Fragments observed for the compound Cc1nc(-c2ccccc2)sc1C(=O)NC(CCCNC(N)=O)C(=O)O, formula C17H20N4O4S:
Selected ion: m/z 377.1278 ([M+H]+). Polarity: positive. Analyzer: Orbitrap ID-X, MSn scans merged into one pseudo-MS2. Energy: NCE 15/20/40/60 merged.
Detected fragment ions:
moz <- c(202.0321, 174.0374, 70.9949, 360.1008, 44.9793, 133.0107, 245.0379, 70.0651, 89.0384, 104.0494, 121.0107, 176.0530, 113.0709, 220.0426, 377.1277, 314.0958)
height <- c(100, 61, 37, 34, 14, 9, 5, 5, 5, 4, 4, 3, 3, 3, 3, 2)
ion <- c("C11H8NOS+", "C10H8NS+", NA, "C17H18N3O4S+", NA, NA, "C12H9N2O2S+", "C4H8N+", NA, NA, NA, "C10H10NS+", "C5H9N2O+", NA, "C17H21N4O4S+", "C16H16N3O2S+")
